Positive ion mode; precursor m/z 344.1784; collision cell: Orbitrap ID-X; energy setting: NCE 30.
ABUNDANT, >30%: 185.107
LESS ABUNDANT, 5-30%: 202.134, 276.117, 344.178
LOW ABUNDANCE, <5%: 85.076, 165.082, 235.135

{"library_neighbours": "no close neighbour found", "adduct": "[M+H]+", "candidate_formulas": "C14H25F4N3S (+1.7 ppm), C19H25N3OS (-2.1 ppm), C12H22FN9S (+2.4 ppm), C11H27ClFN7S (-2.9 ppm); 22 CHNOPSFCl formulas within 5 ppm", "formula": "C19H25N3OS", "fragments": "276.117 C14H18N3OS+, 202.134 C12H16N3+, 185.107 C12H13N2+", "rdbe": "9", "name": "2-(cyclopentylsulfanyl)-N-{2-[4-(1-methyl-1H-pyrazol-4-yl)phenyl]ethyl}acetamide", "smiles": "C1(SCC(=O)NCCc2ccc(-c3cnn(C)c3)cc2)CCCC1"}
